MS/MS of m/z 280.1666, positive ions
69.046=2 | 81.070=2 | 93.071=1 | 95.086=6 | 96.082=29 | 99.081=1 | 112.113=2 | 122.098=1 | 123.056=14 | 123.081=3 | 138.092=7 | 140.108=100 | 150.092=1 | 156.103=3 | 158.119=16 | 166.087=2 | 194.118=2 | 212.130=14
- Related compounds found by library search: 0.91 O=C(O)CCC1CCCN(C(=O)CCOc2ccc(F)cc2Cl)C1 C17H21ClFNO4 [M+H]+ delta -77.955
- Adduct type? [M+H]+
- Monoisotopic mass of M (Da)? 279.1583
- Predicted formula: C14H21N3O3
- Does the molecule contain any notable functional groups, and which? carboxylic acid; amide; pyrazole
- Top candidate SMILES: O=C(O)CC1CCCN(C(=O)CCn2cccn2)CC1
- MS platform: Bruker timsTOF Pro 2
- Which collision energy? 40 eV
